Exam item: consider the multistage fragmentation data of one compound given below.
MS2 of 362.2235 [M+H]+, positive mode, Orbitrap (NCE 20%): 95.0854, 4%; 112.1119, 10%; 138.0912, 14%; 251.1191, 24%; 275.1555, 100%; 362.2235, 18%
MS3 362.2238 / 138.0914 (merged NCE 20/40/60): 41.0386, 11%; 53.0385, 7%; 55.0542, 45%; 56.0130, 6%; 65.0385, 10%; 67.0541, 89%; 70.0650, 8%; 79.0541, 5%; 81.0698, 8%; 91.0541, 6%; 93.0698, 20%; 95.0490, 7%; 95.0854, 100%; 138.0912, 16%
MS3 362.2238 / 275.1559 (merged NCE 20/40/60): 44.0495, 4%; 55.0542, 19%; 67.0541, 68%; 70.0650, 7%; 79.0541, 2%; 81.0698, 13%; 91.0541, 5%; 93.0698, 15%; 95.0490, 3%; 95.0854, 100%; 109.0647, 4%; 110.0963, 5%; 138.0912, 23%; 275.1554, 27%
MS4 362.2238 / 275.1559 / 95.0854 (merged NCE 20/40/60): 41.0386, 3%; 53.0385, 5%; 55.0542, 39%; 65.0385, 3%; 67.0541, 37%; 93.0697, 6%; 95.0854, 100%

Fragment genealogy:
C20H29FN3O2+, minus C12H17FN2O gives C8H12NO+
C20H29FN3O2+, minus C4H9NO gives C16H20FN2O+, minus C9H9FN2O gives C7H11+
formula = C20H28FN3O2
smiles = C1COCCN1C(CNC(=O)N1CCC(C2CC2)C1)c1ccccc1F
